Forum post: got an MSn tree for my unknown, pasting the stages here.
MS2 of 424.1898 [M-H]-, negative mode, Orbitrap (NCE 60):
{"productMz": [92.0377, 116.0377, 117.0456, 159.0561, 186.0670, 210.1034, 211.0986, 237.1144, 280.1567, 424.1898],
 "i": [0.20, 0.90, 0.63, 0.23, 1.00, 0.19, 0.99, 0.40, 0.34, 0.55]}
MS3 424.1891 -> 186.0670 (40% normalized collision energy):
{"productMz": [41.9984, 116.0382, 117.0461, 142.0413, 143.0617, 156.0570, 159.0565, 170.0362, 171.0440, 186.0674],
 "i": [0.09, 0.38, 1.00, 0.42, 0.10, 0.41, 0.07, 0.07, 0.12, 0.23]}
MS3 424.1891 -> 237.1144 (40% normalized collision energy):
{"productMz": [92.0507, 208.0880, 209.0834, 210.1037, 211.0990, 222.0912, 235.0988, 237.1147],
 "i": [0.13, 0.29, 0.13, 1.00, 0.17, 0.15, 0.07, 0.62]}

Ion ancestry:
C24H22N7O- -(C14H14N4)-> C10H8N3O-
C24H22N7O- -(C10H9N3O)-> C14H13N4-
1. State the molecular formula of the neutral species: C24H23N7O
2. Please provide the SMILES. O=C(c1ccc2nc[nH]c2c1)N1CCN(c2nc(-c3ccccn3)nc3c2CCC3)CC1
